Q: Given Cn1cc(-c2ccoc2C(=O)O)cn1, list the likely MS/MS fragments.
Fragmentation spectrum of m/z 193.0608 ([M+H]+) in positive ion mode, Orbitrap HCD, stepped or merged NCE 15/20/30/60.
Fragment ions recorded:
# Large (>30%)
193.0607	175.0501	119.0601
# Medium (5-30%)
147.0550	134.0234	92.0492	78.0336	65.0383	51.0228	42.0337
# Small (<5%)
160.0266	118.0524	106.0285
